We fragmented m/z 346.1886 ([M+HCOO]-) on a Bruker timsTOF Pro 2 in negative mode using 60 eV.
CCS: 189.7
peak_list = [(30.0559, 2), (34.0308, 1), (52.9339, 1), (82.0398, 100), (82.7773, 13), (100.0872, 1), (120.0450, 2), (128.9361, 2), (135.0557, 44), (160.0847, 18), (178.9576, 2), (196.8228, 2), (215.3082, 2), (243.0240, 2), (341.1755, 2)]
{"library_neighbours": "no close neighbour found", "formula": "C16H23N5O", "fragments": "82.0398 C3H4N3-", "groups": "urea, benzene ring", "smiles": "c1(CCNC(=O)NCc2ncnn2C)c(C)cc(C)cc1C"}
